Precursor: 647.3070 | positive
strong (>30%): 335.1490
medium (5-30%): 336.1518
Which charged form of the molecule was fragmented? [2M+Na]+
What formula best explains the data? C17H20N4O2
What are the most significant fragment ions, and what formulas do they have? 335.1490 C17H20N4NaO2+
Total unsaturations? 10
Which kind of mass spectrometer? Bruker timsTOF Pro 2
Collision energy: 40 eV
Collision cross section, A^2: 242.2
